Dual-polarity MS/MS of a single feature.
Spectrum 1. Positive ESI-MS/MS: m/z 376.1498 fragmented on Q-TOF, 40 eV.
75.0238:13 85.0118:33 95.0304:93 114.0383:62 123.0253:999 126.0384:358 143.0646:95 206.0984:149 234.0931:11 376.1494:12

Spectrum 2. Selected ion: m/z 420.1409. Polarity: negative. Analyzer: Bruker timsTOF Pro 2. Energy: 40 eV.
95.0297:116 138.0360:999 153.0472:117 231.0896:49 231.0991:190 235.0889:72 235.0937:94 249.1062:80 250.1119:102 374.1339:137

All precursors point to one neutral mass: 375.1425 from 376.1498 as [M+H]+, 375.1427 from 420.1409 as [M+HCOO]-.
What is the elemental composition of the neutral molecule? C19H22FN3O2S
Interpreted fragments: from the [M+HCOO]- precursor, 374.1339 C19H21FN3O2S-, 235.0889 C12H12FN2O2-, 138.0360 C7H5FNO-, 95.0297 C6H4F-
Q: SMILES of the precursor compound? Cc1nc(CCNC(=O)C2CCN(C(=O)c3ccc(F)cc3)CC2)cs1
Identify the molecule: 1-(4-fluorobenzoyl)-N-[2-(2-methyl-1,3-thiazol-4-yl)ethyl]piperidine-4-carboxamide
